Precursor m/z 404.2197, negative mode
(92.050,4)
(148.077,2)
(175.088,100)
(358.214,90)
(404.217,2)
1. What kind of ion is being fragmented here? [M+HCOO]-
2. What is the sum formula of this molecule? C20H29N3O3
3. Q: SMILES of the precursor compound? CC(C)CC1CC(NC(=O)Nc2cccc(C(=O)NC3CC3)c2)CCO1
4. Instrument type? Bruker timsTOF Pro 2
5. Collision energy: 20/40/60 eV combined
6. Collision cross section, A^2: 206.6
